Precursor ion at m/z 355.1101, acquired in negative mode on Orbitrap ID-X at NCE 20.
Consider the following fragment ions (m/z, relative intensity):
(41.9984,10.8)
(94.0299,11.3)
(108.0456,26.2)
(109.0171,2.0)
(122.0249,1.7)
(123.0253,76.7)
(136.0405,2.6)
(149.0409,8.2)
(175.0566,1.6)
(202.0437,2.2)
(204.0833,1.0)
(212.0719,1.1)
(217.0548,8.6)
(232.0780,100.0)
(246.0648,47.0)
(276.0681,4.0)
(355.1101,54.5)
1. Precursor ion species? [M-H]-
2. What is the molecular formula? C19H17FN2O4
3. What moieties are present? amide, benzene ring, pyridine, furan, aryl fluoride
4. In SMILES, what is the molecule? Cn1cc(OCc2ccc(F)cc2)c(=O)cc1C(=O)NCc1ccco1
